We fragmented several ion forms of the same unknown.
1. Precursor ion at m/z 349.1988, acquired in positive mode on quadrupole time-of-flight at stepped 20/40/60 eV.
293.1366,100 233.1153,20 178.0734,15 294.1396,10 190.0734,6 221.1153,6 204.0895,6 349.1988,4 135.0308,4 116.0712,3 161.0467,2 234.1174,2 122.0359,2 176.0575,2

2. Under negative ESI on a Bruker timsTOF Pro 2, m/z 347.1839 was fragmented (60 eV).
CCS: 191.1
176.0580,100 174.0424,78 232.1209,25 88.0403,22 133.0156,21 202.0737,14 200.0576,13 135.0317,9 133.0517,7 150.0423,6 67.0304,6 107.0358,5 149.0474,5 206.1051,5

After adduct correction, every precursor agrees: 348.1915 from 349.1988 as [M+H]+; 348.1912 from 347.1839 as [M-H]-.
Top-ranked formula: C16H24N6O3. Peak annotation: from the [M+H]+ precursor, 293.1366 C12H17N6O3+; 233.1153 C10H13N6O+; 221.1153 C9H13N6O+; 190.0734 C8H8N5O+; 178.0734 C7H8N5O+. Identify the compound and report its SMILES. COCC(=O)N1CCN(c2nc3c(cnn3C(C)(C)C)c(=O)[nH]2)CC1.
